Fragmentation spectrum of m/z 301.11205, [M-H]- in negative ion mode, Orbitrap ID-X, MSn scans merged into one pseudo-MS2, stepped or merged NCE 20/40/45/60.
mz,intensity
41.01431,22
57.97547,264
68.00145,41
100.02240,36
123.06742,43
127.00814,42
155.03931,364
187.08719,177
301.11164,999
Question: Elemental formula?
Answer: C15H18N4OS
Question: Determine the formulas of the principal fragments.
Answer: 155.03931 C5H7N4S-, 127.00814 C3H3N4S-, 123.06742 C5H7N4-
Question: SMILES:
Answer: CCC(C(=O)Nc1nnc2n1CCCS2)c1ccccc1
